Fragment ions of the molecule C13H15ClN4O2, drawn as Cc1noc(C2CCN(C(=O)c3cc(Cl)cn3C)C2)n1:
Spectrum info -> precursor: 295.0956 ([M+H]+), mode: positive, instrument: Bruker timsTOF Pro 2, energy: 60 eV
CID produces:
[72.985,11]
[78.035,57] C5H4N+
[79.042,27] C5H5N+
[87.000,97]
[100.980,5]
[111.995,7] C5H3ClN+
[114.011,91] C5H5ClN+
[142.006,100] C6H5ClNO+
Collision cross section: 163.9
